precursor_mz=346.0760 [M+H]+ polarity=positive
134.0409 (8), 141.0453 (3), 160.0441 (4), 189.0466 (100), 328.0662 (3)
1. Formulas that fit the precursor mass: C17H13ClFN3O2 (+2.0 ppm), C14H17Cl2F4N (+3.8 ppm), C19H12N3O2P (+5.8 ppm), C11H20FNO6S2 (-8.4 ppm), C22H13ClFN (-9.7 ppm); 94 CHNOPSFCl formulas within 10 ppm
2. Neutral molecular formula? C17H13ClFN3O2
3. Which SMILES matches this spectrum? COc1ccc(Cl)c(NC(=O)c2ccn(-c3cccc(F)c3)n2)c1
4. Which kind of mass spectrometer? Bruker timsTOF Pro 2
5. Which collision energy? 40 eV
6. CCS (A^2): 261.7
